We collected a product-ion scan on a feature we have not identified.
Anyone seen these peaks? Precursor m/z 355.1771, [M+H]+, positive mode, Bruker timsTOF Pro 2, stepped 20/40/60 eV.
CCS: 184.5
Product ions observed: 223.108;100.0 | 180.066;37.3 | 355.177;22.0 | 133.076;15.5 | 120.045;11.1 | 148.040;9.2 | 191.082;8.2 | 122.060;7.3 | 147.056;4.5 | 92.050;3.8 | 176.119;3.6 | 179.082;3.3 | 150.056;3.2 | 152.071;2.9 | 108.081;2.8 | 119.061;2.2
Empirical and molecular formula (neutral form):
C19H22N4O3
Annotation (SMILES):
COC(=O)c1c(C)[nH]c(C(=O)NCCn2c(C)nc3ccccc32)c1C
